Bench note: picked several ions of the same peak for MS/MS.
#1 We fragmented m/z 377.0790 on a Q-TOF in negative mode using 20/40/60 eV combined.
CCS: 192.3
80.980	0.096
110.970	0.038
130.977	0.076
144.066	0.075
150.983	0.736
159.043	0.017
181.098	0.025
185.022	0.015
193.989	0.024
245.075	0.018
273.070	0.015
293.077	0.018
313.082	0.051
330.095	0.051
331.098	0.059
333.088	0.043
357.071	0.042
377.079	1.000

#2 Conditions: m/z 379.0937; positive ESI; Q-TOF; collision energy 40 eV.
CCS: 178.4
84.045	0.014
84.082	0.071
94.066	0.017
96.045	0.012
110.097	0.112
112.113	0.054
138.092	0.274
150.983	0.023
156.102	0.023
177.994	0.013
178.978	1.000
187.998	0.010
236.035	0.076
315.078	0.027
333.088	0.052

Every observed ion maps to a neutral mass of 378.0863 from 377.0790 as [M-H]-; 378.0864 from 379.0937 as [M+H]+.
formula	C15H17F3N2O4S
fragments	from the [M-H]- precursor, 333.088 C14H16F3N2O2S-; 313.082 C14H15F2N2O2S-; 150.983 C5H2F3S-; 130.977 C5HF2S-; 80.980 C4HS-
smiles	C1(=O)C(NC(=O)c2cscc2C(F)(F)F)CCN1C(C(=O)O)C(C)C
